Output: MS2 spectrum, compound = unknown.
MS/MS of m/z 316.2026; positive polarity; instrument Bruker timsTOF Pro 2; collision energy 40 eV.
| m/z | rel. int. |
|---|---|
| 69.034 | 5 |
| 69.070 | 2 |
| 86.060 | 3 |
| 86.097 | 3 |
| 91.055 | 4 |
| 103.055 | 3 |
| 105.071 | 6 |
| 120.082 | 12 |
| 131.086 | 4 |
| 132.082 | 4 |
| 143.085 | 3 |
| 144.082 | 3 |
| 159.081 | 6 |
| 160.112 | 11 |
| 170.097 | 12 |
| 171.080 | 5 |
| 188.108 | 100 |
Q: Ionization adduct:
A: [M+H]+
Q: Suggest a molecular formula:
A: C18H25N3O2
Q: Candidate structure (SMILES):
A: O=C(NCC1CCC1)NC(CN1CCCC1=O)c1ccccc1
